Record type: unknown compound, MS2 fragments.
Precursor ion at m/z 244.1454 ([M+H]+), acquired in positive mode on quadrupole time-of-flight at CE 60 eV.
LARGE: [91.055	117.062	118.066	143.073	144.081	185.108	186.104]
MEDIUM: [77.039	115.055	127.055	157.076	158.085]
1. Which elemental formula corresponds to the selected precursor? C14H18N3O+
2. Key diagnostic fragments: 91.055 = benzyl/tropylium, 77.039 = phenyl
3. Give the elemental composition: C14H17N3O
4. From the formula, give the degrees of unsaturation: 8
5. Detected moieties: amide, benzene ring, imidazole
6. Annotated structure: CC(=O)NC(C)c1ccc(-n2ccnc2C)cc1
